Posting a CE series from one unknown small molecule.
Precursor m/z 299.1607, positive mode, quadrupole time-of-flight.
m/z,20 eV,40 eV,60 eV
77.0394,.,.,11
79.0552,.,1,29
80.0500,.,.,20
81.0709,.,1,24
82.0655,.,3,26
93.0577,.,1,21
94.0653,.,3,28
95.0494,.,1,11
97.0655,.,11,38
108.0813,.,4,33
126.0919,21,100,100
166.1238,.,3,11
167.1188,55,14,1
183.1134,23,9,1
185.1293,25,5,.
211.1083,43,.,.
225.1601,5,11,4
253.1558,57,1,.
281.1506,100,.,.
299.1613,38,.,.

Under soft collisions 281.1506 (C14H21N2O4+) leads; under hard collisions 126.0919 (C7H12NO+) leads.
What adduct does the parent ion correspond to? [M+H]+. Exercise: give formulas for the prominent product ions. 281.1506 C14H21N2O4+, 253.1558 C13H21N2O3+, 225.1601 C12H21N2O2+, 211.1083 C10H15N2O3+, 185.1293 C9H17N2O2+, 183.1134 C9H15N2O2+, 167.1188 C9H15N2O+, 166.1238 C10H16NO+. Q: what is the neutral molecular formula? C14H22N2O5. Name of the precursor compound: 3-[(3aR,7aR)-7a-(methylcarbamoyl)-octahydropyrano[3,4-c]pyrrol-2-yl]-2,2-dimethyl-3-oxopropanoic acid. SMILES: CNC(=O)C12CCOCC1CN(C(=O)C(C)(C)C(=O)O)C2.
